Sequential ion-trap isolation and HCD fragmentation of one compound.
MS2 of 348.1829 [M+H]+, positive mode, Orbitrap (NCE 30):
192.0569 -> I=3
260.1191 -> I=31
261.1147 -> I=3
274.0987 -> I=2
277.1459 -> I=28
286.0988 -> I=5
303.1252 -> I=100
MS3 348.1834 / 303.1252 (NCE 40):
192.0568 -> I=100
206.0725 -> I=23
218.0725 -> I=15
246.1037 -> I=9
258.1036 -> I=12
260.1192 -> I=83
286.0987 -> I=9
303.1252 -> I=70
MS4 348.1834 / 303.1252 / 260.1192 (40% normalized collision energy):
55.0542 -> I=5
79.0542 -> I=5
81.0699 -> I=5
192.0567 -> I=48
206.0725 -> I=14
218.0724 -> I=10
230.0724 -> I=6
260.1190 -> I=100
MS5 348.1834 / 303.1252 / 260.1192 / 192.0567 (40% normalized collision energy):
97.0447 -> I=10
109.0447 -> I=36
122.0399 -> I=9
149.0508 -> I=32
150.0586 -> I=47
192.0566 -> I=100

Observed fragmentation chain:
C17H23FN5O2+, minus C2H7N gives C15H16FN4O2+, minus CHNO gives C14H15FN3O+, minus C5H8 gives C9H7FN3O+
Formula: C17H22FN5O2
Smiles: CCNC(=O)N1CCC(Cc2n[nH]c(=O)n2-c2ccccc2F)CC1
